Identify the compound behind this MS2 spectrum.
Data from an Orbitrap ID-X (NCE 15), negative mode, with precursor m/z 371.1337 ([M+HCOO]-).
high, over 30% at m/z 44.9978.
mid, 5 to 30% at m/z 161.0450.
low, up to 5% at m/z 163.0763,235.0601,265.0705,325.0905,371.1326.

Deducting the [M+HCOO]- adduct from the precursor gives 371.1337 - 44.9982 = 326.1355 Da.
Neutral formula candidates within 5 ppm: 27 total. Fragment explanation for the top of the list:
C13H14N10O +0.9 ppm, 100%
C13H22N6S2 +2.3 ppm, 100%
C16H22O7 -3.2 ppm, 100%
C8H14F4N10 +4.9 ppm, 100%
Tie-break: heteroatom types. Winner C16H22O7 (-3.2 ppm, RDBE 6); runner-up C13H14N10O needs more element kinds.
Formulas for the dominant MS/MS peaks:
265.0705 C13H13O6-, loss of C4H10O3
161.0450 C6H9O5-, loss of C11H14O4
44.9978 CHO2-, loss of C16H22O7
Chemical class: Carbohydrates and carbohydrate conjugates
What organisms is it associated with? Sedum sarmentosum, Salvia officinalis and others
Identified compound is Eugenyl glucoside; C16H22O7; c1(OC)cc(CC=C)ccc1OC1OC(CO)C(O)C(O)C1O
